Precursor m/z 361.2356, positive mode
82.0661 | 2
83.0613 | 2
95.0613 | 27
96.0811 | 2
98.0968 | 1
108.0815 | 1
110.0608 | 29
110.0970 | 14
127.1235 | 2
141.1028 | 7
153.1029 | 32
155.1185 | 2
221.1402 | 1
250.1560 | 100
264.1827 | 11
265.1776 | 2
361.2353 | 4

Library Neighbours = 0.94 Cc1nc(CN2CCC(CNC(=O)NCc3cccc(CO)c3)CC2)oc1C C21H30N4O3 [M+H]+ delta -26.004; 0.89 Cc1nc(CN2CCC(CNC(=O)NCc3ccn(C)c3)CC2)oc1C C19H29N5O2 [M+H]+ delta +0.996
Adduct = [M+H]+
Formula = C18H28N6O2
Fragments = 250.1560 C13H20N3O2+; 153.1029 C8H13N2O+; 110.0608 C6H8NO+
Smiles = C1CC(CNC(=O)NCc2cnn(C)c2)CCN1Cc1nc(C)c(C)o1
Instrument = Bruker timsTOF Pro 2
Collision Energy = stepped 20/40/60 eV
Ccs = 189.8
